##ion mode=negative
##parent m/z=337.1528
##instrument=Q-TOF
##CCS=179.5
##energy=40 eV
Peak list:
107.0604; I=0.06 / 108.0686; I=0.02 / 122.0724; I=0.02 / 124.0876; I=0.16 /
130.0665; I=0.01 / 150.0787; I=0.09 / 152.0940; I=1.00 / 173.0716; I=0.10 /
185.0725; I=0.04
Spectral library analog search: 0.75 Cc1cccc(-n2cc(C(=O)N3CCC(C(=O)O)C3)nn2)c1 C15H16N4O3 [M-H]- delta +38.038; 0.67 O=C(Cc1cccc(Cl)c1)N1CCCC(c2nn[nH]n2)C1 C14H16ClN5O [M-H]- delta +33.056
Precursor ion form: [M-H]-
What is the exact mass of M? 338.1604
MolecularFormula: C16H18N8O
Major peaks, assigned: 152.0940 C6H10N5-, 150.0787 C6H8N5-, 124.0876 C6H10N3-
Functional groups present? amide, benzene ring, piperidine
Please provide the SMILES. Cc1cccc(-n2cc(C(=O)N3CCCC(c4nnn[nH]4)C3)nn2)c1
Compound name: 1-[1-(3-methylphenyl)-1H-1,2,3-triazole-4-carbonyl]-3-(1H-1,2,3,4-tetrazol-5-yl)piperidine
